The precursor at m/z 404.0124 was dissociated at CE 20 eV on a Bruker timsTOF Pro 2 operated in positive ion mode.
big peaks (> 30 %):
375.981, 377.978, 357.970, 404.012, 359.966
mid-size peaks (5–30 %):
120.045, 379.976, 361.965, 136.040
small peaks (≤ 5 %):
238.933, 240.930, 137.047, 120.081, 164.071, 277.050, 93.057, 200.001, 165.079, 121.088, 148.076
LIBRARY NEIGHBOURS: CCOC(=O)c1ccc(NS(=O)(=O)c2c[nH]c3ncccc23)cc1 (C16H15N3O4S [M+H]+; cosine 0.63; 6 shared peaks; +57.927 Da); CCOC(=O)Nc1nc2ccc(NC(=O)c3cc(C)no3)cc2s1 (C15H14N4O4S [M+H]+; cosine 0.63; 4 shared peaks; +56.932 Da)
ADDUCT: [M+H]+
NEUTRAL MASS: 403.0048
CANDIDATE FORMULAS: C16H15Cl2NO5S (+0.8 ppm), C13H3F6N7S (-5.9 ppm), C9H20Cl2NO8PS (+6.7 ppm); 224 CHNOPSFCl formulas within 10 ppm
FORMULA: C16H15Cl2NO5S
SMILES: CCOC(=O)c1ccc(NS(=O)(=O)c2ccc(Cl)c(Cl)c2OC)cc1
NAME: ethyl 4-(3,4-dichloro-2-methoxybenzenesulfonamido)benzoate
